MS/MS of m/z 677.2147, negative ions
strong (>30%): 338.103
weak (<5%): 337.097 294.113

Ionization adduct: [2M-H]-. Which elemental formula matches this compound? C19H17NO5. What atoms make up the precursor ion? C38H33N2O10-. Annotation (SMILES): O=C(O)c1cc(NC(=O)C2CC23CCOc2ccccc23)ccc1O. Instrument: Bruker timsTOF Pro 2. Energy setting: 20 eV. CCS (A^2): 255.8.
